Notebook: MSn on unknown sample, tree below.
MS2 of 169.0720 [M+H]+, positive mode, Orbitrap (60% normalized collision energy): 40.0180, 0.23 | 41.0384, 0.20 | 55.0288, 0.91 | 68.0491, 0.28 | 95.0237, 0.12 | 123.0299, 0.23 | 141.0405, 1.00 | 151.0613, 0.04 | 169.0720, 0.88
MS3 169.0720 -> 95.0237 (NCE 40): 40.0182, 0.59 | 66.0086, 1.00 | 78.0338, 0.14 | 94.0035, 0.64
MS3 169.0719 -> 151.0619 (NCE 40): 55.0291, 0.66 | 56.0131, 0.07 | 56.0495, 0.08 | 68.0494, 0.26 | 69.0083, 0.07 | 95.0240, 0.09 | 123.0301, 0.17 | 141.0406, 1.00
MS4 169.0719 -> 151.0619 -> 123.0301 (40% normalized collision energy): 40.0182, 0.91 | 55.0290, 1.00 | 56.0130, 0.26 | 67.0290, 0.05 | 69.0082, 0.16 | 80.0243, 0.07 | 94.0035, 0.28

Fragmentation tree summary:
C6H9N4O2+ -(C2H6N2O)-> C4H3N2O+
C6H9N4O2+ -(H2O)-> C6H7N4O+ -(C2H4)-> C4H3N4O+
formula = C6H8N4O2
smiles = C1CN=C2N=C(C(=O)O)NN2C1
name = 4H,5H,6H,7H-[1,2,4]triazolo[1,5-a]pyrimidine-2-carboxylic acid
